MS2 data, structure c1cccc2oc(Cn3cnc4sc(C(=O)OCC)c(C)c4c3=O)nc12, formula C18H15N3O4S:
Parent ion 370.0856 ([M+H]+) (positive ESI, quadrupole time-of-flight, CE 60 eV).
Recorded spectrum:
77.0387[396] (C6H5+)
78.0338[25]
91.0544[85]
92.0256[24]
102.0339[171] (C7H4N+)
104.0497[670] (C7H6N+)
105.0339[29]
130.0403[35]
131.0857[27]
132.0447[1000] (C8H6NO+)
193.0070[34] (C8H5N2O2S+)
